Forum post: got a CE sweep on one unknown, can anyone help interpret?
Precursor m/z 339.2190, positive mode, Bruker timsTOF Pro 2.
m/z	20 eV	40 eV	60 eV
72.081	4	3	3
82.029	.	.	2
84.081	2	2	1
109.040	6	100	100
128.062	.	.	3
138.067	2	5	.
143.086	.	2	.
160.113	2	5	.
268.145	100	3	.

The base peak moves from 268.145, C16H18N3O+, at the lowest energy to 109.040, C5H5N2O+, at the highest.
ADDUCT	[M+H]+
FRAGMENTS	268.145 C16H18N3O+; 109.040 C5H5N2O+
FORMULA	C20H26N4O
SMILES	Cc1[nH]ncc1C(=O)N1CCC(c2ccccc2)(N2CCCC2)CC1
